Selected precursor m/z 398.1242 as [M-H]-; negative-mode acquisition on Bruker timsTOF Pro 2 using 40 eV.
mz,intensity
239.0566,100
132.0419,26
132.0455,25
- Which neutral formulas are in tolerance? C12H18ClF4N9 (+1.2 ppm), C20H16F3N5O (+2.0 ppm), C17H18ClN9O (-2.0 ppm), C18H21F3N3O2P (-2.2 ppm), C13H26Cl2F3N3O3 (+2.9 ppm); 135 CHNOPSFCl formulas within 10 ppm
- Which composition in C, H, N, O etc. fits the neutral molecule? C20H16F3N5O
- Fragment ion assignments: 239.0566 C10H6F3N4-, 132.0455 C8H6NO-
- Groups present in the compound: lactam; benzene ring; pyridine; pyrimidine; trifluoromethyl
- Assigned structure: O=C1Cc2ccccc2N1CCNc1cc(C(F)(F)F)nc(-c2ccncc2)n1
- What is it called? 1-(2-{[2-(pyridin-4-yl)-6-(trifluoromethyl)pyrimidin-4-yl]amino}ethyl)-2,3-dihydro-1H-indol-2-one
